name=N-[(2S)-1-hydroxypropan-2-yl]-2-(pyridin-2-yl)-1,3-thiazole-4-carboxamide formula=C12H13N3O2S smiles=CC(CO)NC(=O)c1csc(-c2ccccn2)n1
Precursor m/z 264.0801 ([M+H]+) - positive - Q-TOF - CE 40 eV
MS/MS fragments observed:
mz;RA;annotation
77.040;3;
78.034;6;C5H4N+
96.047;4;
105.043;3;
117.045;14;
122.005;3;
134.006;7;
144.054;3;
161.016;100;C8H5N2S+
188.028;30;C9H6N3S+
189.012;89;C9H5N2OS+
208.029;2;
CCS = 227.1
